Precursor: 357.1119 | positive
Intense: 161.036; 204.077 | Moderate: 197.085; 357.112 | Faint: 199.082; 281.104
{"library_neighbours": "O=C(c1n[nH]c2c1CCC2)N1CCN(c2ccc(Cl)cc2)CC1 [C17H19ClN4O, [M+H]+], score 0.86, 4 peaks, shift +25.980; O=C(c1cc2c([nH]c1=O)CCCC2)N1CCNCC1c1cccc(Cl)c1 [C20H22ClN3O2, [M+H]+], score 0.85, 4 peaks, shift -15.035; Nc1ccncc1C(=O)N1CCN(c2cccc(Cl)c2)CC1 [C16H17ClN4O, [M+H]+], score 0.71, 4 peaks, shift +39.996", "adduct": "[M+H]+", "formula": "C18H17ClN4O2", "groups": "amide; secondary amine; benzene ring; piperazine; imidazole; aryl chloride", "name": "5-[3-(2-chlorophenyl)piperazine-1-carbonyl]-2,3-dihydro-1H-1,3-benzodiazol-2-one", "smiles": "O=C(c1ccc2[nH]c(=O)[nH]c2c1)N1CCNC(c2ccccc2Cl)C1", "instrument": "Bruker timsTOF Pro 2", "collision_energy": "20 eV", "ccs": "188.3"}
